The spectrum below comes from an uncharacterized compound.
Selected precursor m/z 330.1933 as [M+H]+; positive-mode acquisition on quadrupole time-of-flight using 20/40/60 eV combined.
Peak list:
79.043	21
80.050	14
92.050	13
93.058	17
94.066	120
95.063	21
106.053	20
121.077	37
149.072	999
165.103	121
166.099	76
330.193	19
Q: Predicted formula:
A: C17H23N5O2
Q: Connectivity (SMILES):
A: CN(C)c1ccc(C(=O)NC2CCCOC2c2cnn(C)c2)cn1
